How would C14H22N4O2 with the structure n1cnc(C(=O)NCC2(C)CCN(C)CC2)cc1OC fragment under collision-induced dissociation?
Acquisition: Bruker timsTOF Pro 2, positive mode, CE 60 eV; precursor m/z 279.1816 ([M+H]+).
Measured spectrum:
<pre>
77.0393 = 4 (C6H5+)
79.0544 = 4 (C6H7+)
80.0507 = 5 (C5H6N+)
81.0580 = 5 (C5H7N+)
82.0292 = 5 (C4H4NO+)
82.0657 = 32 (C5H8N+)
83.0734 = 26 (C5H9N+)
83.0859 = 4 (C6H11+)
84.0812 = 12 (C5H10N+)
94.0658 = 8 (C6H8N+)
96.0810 = 32 (C6H10N+)
98.0969 = 43 (C6H12N+)
108.0805 = 7 (C7H10N+)
109.0397 = 9 (C5H5N2O+)
109.0884 = 4 (C7H11N+)
111.0557 = 6 (C5H7N2O+)
112.1124 = 24 (C7H14N+)
124.1130 = 9 (C8H14N+)
126.1280 = 100 (C8H16N+)
169.1345 = 10 (C9H17N2O+)
</pre>
Collision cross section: 164.9
